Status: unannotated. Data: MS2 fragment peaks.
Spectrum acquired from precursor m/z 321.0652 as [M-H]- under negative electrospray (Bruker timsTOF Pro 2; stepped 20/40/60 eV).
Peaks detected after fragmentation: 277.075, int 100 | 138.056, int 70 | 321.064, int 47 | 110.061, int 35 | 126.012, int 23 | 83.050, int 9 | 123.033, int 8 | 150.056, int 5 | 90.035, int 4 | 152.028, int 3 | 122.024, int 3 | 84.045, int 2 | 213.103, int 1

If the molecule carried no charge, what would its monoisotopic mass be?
322.0720
Give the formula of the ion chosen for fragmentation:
C15H14ClN2O4-
Major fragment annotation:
277.075 C14H14ClN2O2-, 152.028 C8H7ClN-, 150.056 C8H8NO2-, 138.056 C7H8NO2-, 126.012 C6H5ClN-, 110.061 C6H8NO-, 90.035 C6H4N-
Annotate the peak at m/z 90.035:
C6H4N-
Which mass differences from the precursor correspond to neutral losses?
CO2 (carbon dioxide) to 277.075
Molecular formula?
C15H15ClN2O4
Rings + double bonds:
9
Functional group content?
carboxylic acid, amide, lactam, benzene ring, aryl chloride
Any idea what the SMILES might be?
O=C1C(NC(=O)C2(C(=O)O)CC2)CCN1c1ccccc1Cl
